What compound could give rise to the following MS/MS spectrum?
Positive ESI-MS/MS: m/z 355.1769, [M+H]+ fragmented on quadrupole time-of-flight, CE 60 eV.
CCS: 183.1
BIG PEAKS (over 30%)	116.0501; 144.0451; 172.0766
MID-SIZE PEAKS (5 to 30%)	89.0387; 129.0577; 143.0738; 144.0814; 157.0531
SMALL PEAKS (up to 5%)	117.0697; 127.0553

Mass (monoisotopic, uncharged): 354.1692
What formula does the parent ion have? C19H23N4O3+
What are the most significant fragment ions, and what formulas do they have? 172.0766 C11H10NO+, 144.0451 C9H6NO+, 116.0501 C8H6N+
Assignment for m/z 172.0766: C11H10NO+
To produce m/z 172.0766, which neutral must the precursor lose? C8H13N3O2
Elemental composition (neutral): C19H22N4O3
Sum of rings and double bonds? 11
Structural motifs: amide; benzene ring; indole; morpholine
Structure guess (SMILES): CCn1cc(C(=O)N2CC(C)OC(c3nnc(C)o3)C2)c2ccccc21
